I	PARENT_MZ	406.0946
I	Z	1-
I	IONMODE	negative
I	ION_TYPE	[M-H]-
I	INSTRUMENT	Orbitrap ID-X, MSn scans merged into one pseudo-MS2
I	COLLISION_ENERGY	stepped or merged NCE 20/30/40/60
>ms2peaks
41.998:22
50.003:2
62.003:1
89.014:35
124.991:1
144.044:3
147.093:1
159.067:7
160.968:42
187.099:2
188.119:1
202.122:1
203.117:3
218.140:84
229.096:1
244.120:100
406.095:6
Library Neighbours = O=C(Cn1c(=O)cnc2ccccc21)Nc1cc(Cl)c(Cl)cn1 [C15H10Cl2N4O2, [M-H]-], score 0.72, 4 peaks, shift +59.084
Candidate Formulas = C12H19Cl2F4N7 (+0.9 ppm), C15H22F5NO2S2 (+1.6 ppm), C17H19Cl2N7O (-2.3 ppm), C13H22N5O6PS (-2.4 ppm); 88 CHNOPSFCl formulas within 5 ppm
Formula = C17H19Cl2N7O
Rdbe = 11
Class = Pyrazolopyridines
Smiles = Cc1nn(C)c2nc(NNC(=O)Nc3cc(Cl)nc(Cl)c3)cc(C(C)C)c12
